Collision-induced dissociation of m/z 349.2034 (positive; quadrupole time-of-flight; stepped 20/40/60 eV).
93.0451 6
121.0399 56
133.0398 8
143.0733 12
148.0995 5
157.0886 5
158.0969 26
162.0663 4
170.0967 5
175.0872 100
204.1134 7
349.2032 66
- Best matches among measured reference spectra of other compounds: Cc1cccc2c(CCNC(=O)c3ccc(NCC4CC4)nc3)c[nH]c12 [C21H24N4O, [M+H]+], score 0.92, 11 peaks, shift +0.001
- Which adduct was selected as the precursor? [M+H]+
- Monoisotopic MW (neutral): 348.1950
- Which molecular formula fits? C21H24N4O
- Major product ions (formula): 204.1134 C11H14N3O+, 175.0872 C10H11N2O+, 158.0969 C11H12N+, 157.0886 C11H11N+, 143.0733 C10H9N+, 133.0398 C7H5N2O+, 121.0399 C6H5N2O+, 93.0451 C5H5N2+
- Structural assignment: Cc1ccc2c(CCNC(=O)c3ccc(NCC4CC4)nc3)c[nH]c2c1
